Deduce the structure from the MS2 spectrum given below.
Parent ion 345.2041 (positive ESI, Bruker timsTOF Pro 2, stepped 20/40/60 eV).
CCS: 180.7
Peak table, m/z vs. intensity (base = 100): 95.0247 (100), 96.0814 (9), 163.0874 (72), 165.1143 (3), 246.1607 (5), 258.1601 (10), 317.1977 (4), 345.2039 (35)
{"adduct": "[M+H]+", "neutral_mass": "344.1961", "precursor_ion": "C17H25N6O2+", "fragments": "258.1601 C15H20N3O+; 246.1607 C14H20N3O+; 165.1143 C8H13N4+; 163.0874 C9H11N2O+; 96.0814 C6H10N+; 95.0247 C4H3N2O+", "formula": "C17H24N6O2", "rdbe": "9", "groups": "amide, alcohol, piperidine, pyrazole", "smiles": "O=C(c1ccn(C2CCCC2)n1)N1CCCC(O)(Cn2ccnn2)C1"}
